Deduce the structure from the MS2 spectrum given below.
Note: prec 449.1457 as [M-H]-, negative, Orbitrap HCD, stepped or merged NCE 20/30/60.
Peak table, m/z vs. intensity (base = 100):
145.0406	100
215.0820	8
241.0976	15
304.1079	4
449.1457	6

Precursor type [M-H]-; M(neutral) = 449.1457 + 1.0073 = 450.1530 Da.
5 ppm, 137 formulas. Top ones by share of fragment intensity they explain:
C17H23N8O5P +0.2 ppm, 100%
C18H23ClN8O4 -0.2 ppm, 100%
C15H26N6O8S -0.7 ppm, 100%
C18H22F4N4O5 +0.8 ppm, 100%
C23H22N4O6 -2.1 ppm, 100%
Tied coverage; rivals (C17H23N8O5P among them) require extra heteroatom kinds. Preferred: C23H22N4O6, -2.1 ppm, RDBE 15.
What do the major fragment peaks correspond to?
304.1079 C18H14N3O2-, loss of C5H7NO4
241.0976 C14H13N2O2-, loss of C9H8N2O4
215.0820 C12H11N2O2-, loss of C11H10N2O4
145.0406 C8H5N2O-, loss of C15H16N2O5
Formula C23H22N4O6 - structure CC1(C)C(=O)N2c3ccccc3C(O)(CC(C(=O)O)n3cnc4ccccc4c3=O)C2N1O.
Which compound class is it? Organoheterocyclic compounds > Diazanaphthalenes > Benzodiazines
